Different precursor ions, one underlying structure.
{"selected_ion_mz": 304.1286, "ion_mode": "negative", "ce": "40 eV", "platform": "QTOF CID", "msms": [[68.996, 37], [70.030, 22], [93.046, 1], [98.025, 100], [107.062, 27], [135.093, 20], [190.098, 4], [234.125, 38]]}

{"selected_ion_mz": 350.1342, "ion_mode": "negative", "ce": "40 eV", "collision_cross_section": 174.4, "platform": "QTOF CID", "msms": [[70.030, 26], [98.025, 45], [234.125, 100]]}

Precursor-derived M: 305.1359 from 304.1286 as [M-H]-; 305.1360 from 350.1342 as [M+HCOO]-.
formula	C13H18F3N3O2
fragments	from the [M-H]- precursor, 234.125 C12H16N3O2-, 135.093 C8H11N2-, 98.025 C4H4NO2-, 70.030 C3H4NO-, 68.996 CF3-
smiles	C(NC(=O)c1cnc(C)nc1C(C)C)C(C)(O)C(F)(F)F
